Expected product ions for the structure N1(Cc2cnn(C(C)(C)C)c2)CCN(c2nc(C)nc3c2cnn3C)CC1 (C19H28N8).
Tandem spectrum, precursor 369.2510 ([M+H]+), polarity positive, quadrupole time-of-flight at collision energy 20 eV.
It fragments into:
(81.0458; 24) C4H5N2+
(137.1081; 100) C8H13N2+
(233.1515; 2) C11H17N6+
(369.2521; 31) C19H29N8+
Collision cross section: 203.3
